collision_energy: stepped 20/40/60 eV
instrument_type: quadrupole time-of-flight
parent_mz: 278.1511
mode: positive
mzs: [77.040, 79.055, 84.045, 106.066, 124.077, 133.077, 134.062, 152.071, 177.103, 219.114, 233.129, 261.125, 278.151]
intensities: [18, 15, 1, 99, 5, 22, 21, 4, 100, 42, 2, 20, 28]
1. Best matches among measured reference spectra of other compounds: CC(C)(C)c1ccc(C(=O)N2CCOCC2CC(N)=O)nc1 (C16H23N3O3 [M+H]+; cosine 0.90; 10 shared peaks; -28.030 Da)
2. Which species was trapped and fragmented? [M+H]+
3. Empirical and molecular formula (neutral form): C14H19N3O3
4. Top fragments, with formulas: 261.125 C14H17N2O3+, 219.114 C12H15N2O2+, 177.103 C10H13N2O+, 134.062 C8H8NO+, 133.077 C8H9N2+, 106.066 C7H8N+, 77.040 C6H5+
5. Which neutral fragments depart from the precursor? H3N (ammonia) to 261.125
6. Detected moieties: amide; pyridine; morpholine
7. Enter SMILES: c1nc(C(=O)N2CCOCC2CC(N)=O)c(C)cc1C
